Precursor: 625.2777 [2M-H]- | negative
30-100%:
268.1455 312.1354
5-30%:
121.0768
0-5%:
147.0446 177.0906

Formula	C17H19N3O3
Precursor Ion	C34H37N6O6-
Smiles	CC(C)c1ncncc1C(=O)NC(Cc1ccccc1)C(=O)O
Instrument	Bruker timsTOF Pro 2
Collision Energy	40 eV
Ccs	242.4
